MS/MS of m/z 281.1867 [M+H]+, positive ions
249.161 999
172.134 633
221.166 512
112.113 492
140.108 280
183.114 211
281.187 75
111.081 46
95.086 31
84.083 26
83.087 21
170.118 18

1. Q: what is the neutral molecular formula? C15H24N2O3
2. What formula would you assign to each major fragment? 249.161 C14H21N2O2+, 221.166 C13H21N2O+, 172.134 C9H18NO2+, 140.108 C8H14NO+, 112.113 C7H14N+
3. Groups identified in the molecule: ester; methoxy; urea
4. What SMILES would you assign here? COC(=O)C1(CNC(=O)NC2CC=CC2)CCCCC1
5. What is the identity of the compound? methyl 1-({[(cyclopent-3-en-1-yl)carbamoyl]amino}methyl)cyclohexane-1-carboxylate
6. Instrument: Bruker timsTOF Pro 2
7. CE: 20 eV
8. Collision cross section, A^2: 167.4
